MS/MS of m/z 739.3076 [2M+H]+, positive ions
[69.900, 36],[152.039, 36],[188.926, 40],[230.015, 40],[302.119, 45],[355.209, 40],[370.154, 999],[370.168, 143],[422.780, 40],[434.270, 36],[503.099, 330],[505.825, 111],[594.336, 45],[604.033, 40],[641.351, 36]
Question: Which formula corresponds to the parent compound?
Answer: C20H20FN3O3
Question: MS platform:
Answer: Bruker timsTOF Pro 2
Question: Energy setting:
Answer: 20 eV
Question: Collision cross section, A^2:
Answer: 248.8
